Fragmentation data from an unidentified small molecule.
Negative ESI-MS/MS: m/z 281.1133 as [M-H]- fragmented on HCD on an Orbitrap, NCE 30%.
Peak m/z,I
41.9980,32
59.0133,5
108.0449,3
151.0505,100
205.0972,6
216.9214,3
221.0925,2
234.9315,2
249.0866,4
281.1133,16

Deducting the [M-H]- adduct from the precursor gives 281.1133 + 1.0073 = 282.1206 Da.
Even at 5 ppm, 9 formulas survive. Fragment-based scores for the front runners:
C8H19ClN6O3 -0.5 ppm, 32%
C14H19FN2OS +1.3 ppm, 22%
C11H20F2N2O2S -2.8 ppm, 29%
C13H18N2O5 -3.5 ppm, 97%
C12H24FO2PS -4.6 ppm, 7%
The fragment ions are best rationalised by C13H18N2O5 (delta -3.5 ppm, RDBE 6).
Here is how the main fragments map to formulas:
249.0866 C12H13N2O4-, loss of methanol (CH4O)
205.0972 C11H13N2O2-, loss of C2H4O3
151.0505 C7H7N2O2-, loss of C6H10O3
59.0133 C2H3O2-, loss of C11H14N2O3; acetate or sugar cross-ring ion
41.9980 CNO-, loss of C12H17NO4; cyanate
Substructures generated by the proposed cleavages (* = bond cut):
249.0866 *CC(C)(CC(=O)O)NC(=O)c1ccc(=O)n(C)c1
205.0972 *CC(C)(C*)NC(=O)c1ccc(=O)n(C)c1
151.0505 *NC(=O)c1ccc(=O)n(C)c1
59.0133 *CC(=O)O
Formula C13H18N2O5 - structure OC(=O)CC(C)(COC)NC(=O)c1ccc(=O)n(C)c1.
